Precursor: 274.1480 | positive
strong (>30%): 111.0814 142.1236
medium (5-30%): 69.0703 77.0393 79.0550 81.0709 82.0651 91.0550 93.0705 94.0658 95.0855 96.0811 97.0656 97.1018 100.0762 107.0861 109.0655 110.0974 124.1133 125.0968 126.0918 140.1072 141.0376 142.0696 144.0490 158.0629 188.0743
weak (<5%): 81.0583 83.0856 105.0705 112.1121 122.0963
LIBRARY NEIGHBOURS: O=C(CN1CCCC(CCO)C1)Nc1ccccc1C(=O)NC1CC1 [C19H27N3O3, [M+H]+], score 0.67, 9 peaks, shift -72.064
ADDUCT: [M+H]+
NEUTRAL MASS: 273.1399
FORMULA: C13H23NO3S
SMILES: CC1(C)CN(S(=O)(=O)CC2CCC2)C2COCC21
INSTRUMENT: Bruker timsTOF Pro 2
COLLISION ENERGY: 40 eV
